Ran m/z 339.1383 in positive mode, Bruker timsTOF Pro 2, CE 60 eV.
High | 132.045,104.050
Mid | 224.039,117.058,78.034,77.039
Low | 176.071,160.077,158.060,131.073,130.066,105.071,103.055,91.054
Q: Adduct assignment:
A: [M+H]+
Q: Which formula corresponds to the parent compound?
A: C16H22N2O4S
Q: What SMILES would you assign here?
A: CC1CN(C(=O)c2ccc(N3CCCS3(=O)=O)cc2)CC(C)O1
